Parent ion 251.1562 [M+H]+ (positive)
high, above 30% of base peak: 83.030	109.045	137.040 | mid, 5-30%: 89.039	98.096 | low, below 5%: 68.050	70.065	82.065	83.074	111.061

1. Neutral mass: 250.1481
2. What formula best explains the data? C14H19FN2O
3. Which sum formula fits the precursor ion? C14H20FN2O+
4. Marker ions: 109.045 = fluorobenzyl
5. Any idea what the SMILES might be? Cc1ccc(F)c(C(=O)NC2CCNCC2C)c1
6. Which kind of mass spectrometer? Bruker timsTOF Pro 2
7. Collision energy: 60 eV
8. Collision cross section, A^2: 160.4
